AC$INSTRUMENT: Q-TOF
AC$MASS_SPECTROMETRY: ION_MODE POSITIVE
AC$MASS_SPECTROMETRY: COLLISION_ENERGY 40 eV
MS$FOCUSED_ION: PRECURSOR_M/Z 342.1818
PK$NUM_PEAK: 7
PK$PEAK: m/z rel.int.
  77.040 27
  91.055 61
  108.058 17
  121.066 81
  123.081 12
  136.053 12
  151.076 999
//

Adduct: [M+H]+
Formula: C19H23N3O3
Fragments: 151.076 C9H11O2+, 121.066 C8H9O+, 91.055 C7H7+
Smiles: COc1cc(CN2CCC(NC(=O)c3cccnc3)C2)cc(OC)c1
